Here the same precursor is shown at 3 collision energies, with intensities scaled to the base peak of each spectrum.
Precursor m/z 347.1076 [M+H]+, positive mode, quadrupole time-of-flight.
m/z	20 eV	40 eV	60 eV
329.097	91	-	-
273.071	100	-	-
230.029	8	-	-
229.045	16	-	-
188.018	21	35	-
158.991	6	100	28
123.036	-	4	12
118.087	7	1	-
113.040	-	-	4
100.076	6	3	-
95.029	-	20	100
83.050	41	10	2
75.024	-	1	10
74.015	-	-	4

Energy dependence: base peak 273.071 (C11H14FN2O3S+) at low CE -> 95.029 (C6H4F+) at high CE.
{"formula": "C14H19FN2O5S", "smiles": "CC(NC(=O)CCNS(=O)(=O)c1ccc(F)cc1)C(C)C(=O)O", "name": "3-[3-(4-fluorobenzenesulfonamido)propanamido]-2-methylbutanoic acid"}
